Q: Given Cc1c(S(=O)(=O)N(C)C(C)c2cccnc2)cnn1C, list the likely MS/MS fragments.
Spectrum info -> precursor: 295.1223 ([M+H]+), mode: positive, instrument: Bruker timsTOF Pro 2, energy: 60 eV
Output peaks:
mz:78.034 ab:7 (C5H4N+)
mz:79.042 ab:17 (C5H5N+)
mz:80.050 ab:57 (C5H6N+)
mz:93.058 ab:13 (C6H7N+)
mz:94.065 ab:34 (C6H8N+)
mz:104.050 ab:13 (C7H6N+)
mz:106.066 ab:57 (C7H8N+)
mz:121.076 ab:100 (C7H9N2+)
